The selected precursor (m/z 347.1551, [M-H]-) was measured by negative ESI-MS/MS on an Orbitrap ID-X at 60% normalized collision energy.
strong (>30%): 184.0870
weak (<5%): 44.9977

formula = C17H24N4O2S
smiles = CCCCS(=O)(=O)NCCn1nc(-c2ccccn2)cc1C1CC1
